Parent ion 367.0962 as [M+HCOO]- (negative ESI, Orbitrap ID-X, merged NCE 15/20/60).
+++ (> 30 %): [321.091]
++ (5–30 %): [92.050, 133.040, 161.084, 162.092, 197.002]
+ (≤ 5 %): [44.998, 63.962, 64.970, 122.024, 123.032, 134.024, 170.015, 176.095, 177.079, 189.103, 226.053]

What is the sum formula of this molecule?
C15H18N2O4S
Fragment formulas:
321.091 C15H17N2O4S-; 197.002 C7H5N2O3S-; 162.092 C10H12NO-
Which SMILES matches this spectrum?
CCCC(=O)Nc1ccc(S(=O)(=O)NCc2ccco2)cc1
Chemical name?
N-(4-{[(2-furylmethyl)amino]sulfonyl}phenyl)butanamide
